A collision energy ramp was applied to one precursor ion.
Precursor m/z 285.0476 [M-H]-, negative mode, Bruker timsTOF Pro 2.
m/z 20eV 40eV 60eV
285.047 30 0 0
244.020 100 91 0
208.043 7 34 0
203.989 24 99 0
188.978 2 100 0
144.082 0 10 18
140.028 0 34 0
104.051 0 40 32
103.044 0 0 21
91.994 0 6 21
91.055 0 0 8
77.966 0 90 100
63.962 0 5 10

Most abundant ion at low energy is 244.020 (C10H11ClNO2S-); at high energy it is 77.966 (NO2S-).
1. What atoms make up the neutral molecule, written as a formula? C12H15ClN2O2S
2. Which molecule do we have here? 2-chloro-N-(1-cyanobutan-2-yl)-4-methylbenzene-1-sulfonamide
3. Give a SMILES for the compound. CCC(CC#N)NS(=O)(=O)c1ccc(C)cc1Cl
